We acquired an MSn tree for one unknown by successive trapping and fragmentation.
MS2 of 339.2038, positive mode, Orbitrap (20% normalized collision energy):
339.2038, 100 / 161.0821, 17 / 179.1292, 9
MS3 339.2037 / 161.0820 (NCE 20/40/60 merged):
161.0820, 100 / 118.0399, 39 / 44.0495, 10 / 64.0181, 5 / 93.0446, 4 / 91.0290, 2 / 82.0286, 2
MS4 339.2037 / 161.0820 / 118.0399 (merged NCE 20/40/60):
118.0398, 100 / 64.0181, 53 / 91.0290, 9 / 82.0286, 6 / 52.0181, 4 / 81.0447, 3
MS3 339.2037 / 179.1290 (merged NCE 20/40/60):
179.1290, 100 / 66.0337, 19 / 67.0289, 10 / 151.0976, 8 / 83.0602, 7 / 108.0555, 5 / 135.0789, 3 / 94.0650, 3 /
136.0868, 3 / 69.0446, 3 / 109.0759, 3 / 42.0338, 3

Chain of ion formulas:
C17H23N8+, minus C9H14N4 gives C8H9N4+, minus C2H5N gives C6H4N3+
C17H23N8+, minus C8H8N4 gives C9H15N4+
{"adduct": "[M+H]+", "formula": "C17H22N8", "smiles": "CCNc1cc(C)nc(N2CCN(c3ncnc4[nH]ccc34)CC2)n1"}
